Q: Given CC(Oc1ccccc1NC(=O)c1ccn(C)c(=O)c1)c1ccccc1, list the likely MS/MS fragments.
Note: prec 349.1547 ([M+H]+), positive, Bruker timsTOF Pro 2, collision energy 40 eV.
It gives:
Ion m/z	rel. int.	Annotation
78.034	20	C5H4N+
80.049	117	C5H6N+
105.070	261	C8H9+
108.045	230	C6H6NO+
109.052	993	C6H7NO+
126.055	55
136.039	614	C7H6NO2+
159.068	39
172.100	52
174.079	28
188.034	41
199.087	336	C12H11N2O+
215.082	724	C12H11N2O2+
216.090	999	C12H12N2O2+
227.082	301	C13H11N2O2+
243.076	111	C13H11N2O3+
244.083	58	C13H12N2O3+
245.093	199	C13H13N2O3+
